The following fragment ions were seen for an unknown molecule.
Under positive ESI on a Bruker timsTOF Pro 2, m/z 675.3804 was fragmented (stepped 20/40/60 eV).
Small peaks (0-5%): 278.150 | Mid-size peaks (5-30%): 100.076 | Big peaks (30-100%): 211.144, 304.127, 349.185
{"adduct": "[2M+Na]+", "formula": "C15H26N4O4", "smiles": "CCNC(=O)NC(=O)CN1CCCCC1C(=O)N1CCOCC1"}
